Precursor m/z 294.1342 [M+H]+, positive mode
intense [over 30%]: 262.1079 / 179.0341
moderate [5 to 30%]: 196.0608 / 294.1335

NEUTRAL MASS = 293.1263
FORMULA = C15H19NO5
NEUTRAL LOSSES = CH4O (methanol) to 262.1079
SMILES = COC1CCCC1NC(=O)c1ccc(OCC(=O)O)cc1
INSTRUMENT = Bruker timsTOF Pro 2
COLLISION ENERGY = 20 eV
CCS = 170.8
